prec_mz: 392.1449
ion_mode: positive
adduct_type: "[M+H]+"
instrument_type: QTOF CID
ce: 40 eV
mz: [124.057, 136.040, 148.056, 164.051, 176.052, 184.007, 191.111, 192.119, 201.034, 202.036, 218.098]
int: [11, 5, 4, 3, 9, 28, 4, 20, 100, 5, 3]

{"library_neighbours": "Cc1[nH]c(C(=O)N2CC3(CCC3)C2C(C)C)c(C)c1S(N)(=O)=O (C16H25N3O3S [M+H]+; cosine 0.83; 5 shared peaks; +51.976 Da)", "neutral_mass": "391.1366", "formula": "C19H22FN3O3S", "fragments": "192.119 C12H15FN+; 184.007 C7H6NO3S+; 124.057 C7H7FN+", "rdbe": "10", "smiles": "Cc1[nH]c(C(=O)N2CC3(CCCC3)c3cccc(F)c32)c(C)c1S(N)(=O)=O"}
